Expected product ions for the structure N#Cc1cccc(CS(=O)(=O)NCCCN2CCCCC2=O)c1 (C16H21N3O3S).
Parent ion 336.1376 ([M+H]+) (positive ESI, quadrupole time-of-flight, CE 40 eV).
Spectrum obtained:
84.081(330); 89.039(81); 100.076(47); 112.076(503); 116.050(999); 140.108(527)
Ion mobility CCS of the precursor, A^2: 170.3
